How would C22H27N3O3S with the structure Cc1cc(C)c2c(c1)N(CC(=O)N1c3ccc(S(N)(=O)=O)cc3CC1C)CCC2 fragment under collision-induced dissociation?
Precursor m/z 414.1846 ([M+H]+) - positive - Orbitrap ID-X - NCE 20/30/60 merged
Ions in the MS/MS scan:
174.1278 = 100
159.1043 = 21
158.0965 = 9
146.0965 = 8
414.1855 = 6
145.0887 = 3
161.1199 = 3
144.0809 = 3
